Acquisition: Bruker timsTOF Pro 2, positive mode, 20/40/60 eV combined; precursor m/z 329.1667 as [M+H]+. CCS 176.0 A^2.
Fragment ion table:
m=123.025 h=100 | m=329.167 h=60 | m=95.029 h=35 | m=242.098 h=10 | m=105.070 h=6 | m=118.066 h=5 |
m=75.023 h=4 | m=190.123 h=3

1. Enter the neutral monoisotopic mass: 328.1587
2. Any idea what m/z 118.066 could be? C8H8N+
3. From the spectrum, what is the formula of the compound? C19H21FN2O2
4. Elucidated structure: O=C(NCc1ccccc1CN1CCOCC1)c1ccc(F)cc1
